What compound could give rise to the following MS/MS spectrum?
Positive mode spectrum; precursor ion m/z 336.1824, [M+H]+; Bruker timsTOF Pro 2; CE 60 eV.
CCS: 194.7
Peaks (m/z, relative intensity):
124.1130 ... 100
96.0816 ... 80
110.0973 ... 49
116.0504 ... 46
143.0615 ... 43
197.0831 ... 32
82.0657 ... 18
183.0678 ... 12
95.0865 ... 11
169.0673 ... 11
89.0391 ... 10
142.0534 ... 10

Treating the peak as [M+H]+ leaves a neutral of 336.1824 - 1.0073 = 335.1751 Da.
Tolerance 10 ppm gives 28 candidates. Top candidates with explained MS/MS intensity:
C19H21N5O +1.5 ppm, 97%
C16H22FN5O2 -1.9 ppm, 90%
C17H26N3O2P -3.4 ppm, 87%
C18H26ClN3O -3.9 ppm, 87%
Preferred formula C19H21N5O -- +1.5 ppm, RDBE 12, strongest fragment support.
Proposed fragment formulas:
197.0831 C11H9N4+, loss of C8H13NO
183.0678 C10H7N4+, loss of C9H15NO
143.0615 C9H7N2+, loss of C10H15N3O
124.1130 C8H14N+, loss of C11H8N4O
110.0973 C7H12N+, loss of C12H10N4O
96.0816 C6H10N+, loss of C13H12N4O
82.0657 C5H8N+, loss of C14H14N4O
These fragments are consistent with 5-{3-[4-(1H-pyrazol-3-yl)phenyl]-1,2,4-oxadiazol-5-yl}-1-azabicyclo[3.3.1]nonane, C19H21N5O (c1cc(-c2ccc(-c3noc(C45CCCN(CCC4)C5)n3)cc2)n[nH]1).
